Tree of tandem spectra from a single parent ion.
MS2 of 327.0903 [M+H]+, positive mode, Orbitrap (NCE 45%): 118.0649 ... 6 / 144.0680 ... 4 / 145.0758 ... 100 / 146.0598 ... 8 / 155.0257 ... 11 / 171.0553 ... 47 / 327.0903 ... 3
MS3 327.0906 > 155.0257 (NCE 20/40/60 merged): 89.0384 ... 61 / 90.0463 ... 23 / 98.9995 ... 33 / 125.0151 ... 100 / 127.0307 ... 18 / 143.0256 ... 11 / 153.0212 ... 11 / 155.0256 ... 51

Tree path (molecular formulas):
C18H16ClN2O2+ -(C10H8N2O)-> C8H8ClO+
Proposed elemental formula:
C18H15ClN2O2
Annotated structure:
COc1ccc(Cl)cc1CC(=O)Nc1cncc2ccccc12
